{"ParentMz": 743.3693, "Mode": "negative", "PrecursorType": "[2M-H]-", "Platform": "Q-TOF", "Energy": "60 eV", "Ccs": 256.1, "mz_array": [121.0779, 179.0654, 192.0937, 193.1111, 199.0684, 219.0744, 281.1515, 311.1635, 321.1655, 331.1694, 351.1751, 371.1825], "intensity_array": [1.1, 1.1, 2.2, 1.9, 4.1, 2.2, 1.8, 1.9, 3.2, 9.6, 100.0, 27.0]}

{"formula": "C16H23F3N6O", "fragments": "351.1751 C16H21F2N6O-, 199.0684 C9H9F2N2O-", "smiles": "CCc1nc(CN2CCOCC2c2c(C)nn(CC(F)(F)F)c2C)n[nH]1"}
